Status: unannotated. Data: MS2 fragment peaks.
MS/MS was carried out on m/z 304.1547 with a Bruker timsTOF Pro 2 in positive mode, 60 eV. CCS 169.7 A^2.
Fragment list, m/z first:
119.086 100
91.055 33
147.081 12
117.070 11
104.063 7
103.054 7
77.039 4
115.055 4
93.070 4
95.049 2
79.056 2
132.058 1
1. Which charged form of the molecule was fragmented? [M+H]+
2. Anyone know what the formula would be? C17H21NO4
3. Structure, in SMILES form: Cc1cc2c(cc1C)C(C(=O)NC1(CC(=O)O)CCC1)CO2
